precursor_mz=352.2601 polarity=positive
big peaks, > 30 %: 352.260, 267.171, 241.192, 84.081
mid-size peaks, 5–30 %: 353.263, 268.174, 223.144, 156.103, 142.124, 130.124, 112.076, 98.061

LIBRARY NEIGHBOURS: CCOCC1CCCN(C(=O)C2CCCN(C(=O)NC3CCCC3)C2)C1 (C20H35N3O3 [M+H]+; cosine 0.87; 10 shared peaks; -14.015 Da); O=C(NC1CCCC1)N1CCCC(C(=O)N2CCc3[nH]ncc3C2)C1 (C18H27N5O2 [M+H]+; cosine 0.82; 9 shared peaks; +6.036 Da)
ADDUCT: [M+H]+
CANDIDATE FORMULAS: C19H33N3O3 (+1.8 ppm), C17H38NO4P (-2.9 ppm), C19H36ClF2N (+6.8 ppm), C17H32F3N3O (+8.8 ppm), C15H29N9O (+9.4 ppm); 17 CHNOPSFCl formulas within 10 ppm
FORMULA: C19H33N3O3
FRAGMENTS: 267.171 C14H23N2O3+; 241.192 C13H25N2O2+; 223.144 C12H19N2O2+; 156.103 C8H14NO2+; 130.124 C7H16NO+; 112.076 C6H10NO+; 98.061 C5H8NO+; 84.081 C5H10N+
DIAGNOSTIC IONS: 84.081 = tetrahydropyridinium (piperidine type)
GROUPS: amide, urea, piperidine, morpholine
SMILES: CC1COC(C)(C)CN1C(=O)C1CCCN(C(=O)NC2CCCC2)C1
INSTRUMENT: Bruker timsTOF Pro 2
COLLISION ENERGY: stepped 20/40/60 eV
CCS: 192.0
